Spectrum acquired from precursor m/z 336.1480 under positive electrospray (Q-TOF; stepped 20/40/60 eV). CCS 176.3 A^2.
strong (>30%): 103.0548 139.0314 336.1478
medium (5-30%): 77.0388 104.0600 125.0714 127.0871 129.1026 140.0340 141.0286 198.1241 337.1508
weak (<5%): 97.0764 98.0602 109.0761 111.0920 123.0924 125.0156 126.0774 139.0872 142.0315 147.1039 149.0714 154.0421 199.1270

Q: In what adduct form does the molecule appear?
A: [M+H]+
Q: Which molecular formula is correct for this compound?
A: C17H22ClN3O2
Q: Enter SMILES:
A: Cc1nn(C)c(C)c1OCC(=O)N(C)C(C)c1ccc(Cl)cc1
